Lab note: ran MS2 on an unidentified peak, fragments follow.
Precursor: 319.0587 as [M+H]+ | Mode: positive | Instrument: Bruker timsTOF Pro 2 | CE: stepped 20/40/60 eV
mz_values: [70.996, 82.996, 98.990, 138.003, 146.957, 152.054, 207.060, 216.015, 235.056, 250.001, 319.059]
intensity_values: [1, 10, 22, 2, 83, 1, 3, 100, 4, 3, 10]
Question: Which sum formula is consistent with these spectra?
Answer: C12H15FN2O3S2
Question: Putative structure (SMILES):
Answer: O=C(C1CCCN1S(=O)(=O)c1cccs1)N1CC(F)C1
Question: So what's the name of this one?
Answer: 2-(3-fluoroazetidine-1-carbonyl)-1-(thiophene-2-sulfonyl)pyrrolidine
